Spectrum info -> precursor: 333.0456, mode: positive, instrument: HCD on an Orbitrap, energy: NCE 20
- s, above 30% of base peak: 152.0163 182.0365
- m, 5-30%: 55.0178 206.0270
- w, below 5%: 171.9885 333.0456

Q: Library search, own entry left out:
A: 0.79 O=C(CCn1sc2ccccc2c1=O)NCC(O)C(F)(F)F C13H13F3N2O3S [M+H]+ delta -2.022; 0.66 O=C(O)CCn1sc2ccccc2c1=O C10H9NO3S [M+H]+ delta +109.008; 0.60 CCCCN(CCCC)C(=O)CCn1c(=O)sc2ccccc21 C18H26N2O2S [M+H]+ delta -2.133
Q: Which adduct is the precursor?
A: [M+H]+
Q: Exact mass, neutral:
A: 332.0386
Q: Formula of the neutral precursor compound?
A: C16H13ClN2O2S
Q: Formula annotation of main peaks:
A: 206.0270 C10H8NO2S+, 182.0365 C9H9ClNO+, 152.0163 C7H6NOS+
Q: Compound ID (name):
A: 3-(1,3-benzoxazol-2-ylsulfanyl)-N-(2-chlorophenyl)propanamide
Q: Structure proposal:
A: O=C(CCSc1nc2ccccc2o1)Nc1ccccc1Cl
